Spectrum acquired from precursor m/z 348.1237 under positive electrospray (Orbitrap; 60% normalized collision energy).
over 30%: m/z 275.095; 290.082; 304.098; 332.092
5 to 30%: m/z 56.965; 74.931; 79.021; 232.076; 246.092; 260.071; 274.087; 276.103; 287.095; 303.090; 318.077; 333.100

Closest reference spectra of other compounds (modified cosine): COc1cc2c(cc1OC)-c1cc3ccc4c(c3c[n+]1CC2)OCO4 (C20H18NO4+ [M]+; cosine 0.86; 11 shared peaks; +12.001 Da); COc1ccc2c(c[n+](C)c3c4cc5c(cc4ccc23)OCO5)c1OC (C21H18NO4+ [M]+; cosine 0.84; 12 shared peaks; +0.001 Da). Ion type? [M]+. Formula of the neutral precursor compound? C21H18NO4+. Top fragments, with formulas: 332.092 C20H14NO4+, 318.077 C19H12NO4+, 304.098 C19H14NO3+, 303.090 C19H13NO3+, 290.082 C18H12NO3+, 287.095 C19H13NO2+, 275.095 C18H13NO2+, 274.087 C18H12NO2+. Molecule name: Nitidine. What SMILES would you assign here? COc1cc2c[n+](C)c3c4cc5c(cc4ccc3c2cc1OC)OCO5. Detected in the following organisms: Zanthoxylum nitidum, Toddalia asiatica, among others.
